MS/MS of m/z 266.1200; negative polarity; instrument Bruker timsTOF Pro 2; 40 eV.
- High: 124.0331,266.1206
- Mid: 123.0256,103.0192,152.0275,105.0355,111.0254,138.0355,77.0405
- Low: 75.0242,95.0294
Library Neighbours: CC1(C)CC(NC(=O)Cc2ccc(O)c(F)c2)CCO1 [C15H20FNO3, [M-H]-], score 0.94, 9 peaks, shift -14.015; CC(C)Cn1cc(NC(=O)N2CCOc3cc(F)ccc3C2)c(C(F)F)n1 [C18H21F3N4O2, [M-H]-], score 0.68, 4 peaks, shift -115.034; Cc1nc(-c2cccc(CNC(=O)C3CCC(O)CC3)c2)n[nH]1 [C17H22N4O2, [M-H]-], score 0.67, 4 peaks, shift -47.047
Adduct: [M-H]-
Formula: C14H18FNO3
Fragments: 152.0275 C8H5FO2-, 138.0355 C7H5FNO-, 124.0331 C7H5FO-, 123.0256 C7H4FO-, 111.0254 C6H4FO-, 103.0192 C7H3O-, 95.0294 C6H4F-, 75.0242 C6H3-
Smiles: O=C(Cc1ccc(O)c(F)c1)NCC1CCCOC1
